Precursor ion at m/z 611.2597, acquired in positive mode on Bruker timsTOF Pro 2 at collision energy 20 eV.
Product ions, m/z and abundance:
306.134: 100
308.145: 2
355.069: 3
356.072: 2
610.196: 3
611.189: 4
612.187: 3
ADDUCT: [2M+H]+
FORMULA: C16H19NO5
FRAGMENTS: 306.134 C16H20NO5+
RDBE: 8
